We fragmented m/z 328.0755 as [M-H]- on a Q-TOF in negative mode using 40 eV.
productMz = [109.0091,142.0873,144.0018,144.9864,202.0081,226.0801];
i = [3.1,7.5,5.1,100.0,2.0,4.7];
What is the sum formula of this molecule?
C15H17ClFNO4
Resolved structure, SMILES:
CC1CN(C(=O)COc2ccc(F)c(Cl)c2)CC1(C)C(=O)O
